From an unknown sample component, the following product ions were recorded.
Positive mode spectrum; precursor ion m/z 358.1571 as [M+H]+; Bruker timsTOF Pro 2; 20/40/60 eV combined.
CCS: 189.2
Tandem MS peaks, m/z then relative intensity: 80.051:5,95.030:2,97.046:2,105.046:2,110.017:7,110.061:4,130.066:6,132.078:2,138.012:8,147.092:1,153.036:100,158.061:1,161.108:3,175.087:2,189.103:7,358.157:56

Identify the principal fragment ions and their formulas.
153.036 C8H6FO2+
The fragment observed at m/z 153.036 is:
C8H6FO2+
Determine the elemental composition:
C19H20FN3O3
Total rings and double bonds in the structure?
11
SMILES:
COc1cccc(F)c1C(=O)NCC1CC(=O)N(C)C1c1ccncc1
